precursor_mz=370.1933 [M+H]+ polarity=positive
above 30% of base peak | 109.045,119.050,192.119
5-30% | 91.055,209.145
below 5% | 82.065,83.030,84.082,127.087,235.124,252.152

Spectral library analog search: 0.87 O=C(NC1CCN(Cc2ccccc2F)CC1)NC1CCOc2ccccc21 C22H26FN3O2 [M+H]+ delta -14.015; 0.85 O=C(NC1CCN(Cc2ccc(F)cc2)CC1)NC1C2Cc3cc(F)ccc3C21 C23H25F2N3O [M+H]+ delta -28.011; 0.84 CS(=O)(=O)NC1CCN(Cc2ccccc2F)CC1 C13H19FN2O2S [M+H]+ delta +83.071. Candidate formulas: C21H24FN3O2 (+2.1 ppm), C14H32N3O4PS (+2.5 ppm), C16H24F5N3O (+5.6 ppm), C11H28FN9S2 (-8.9 ppm); 52 CHNOPSFCl formulas within 10 ppm. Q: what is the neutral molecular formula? C21H24FN3O2. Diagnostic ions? 109.045 = fluorobenzyl, 91.055 = benzyl/tropylium. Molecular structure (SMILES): O=C(NC1CCN(Cc2ccc(F)cc2)CC1)NC1COc2ccccc21. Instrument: Bruker timsTOF Pro 2. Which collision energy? 40 eV. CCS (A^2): 187.3.
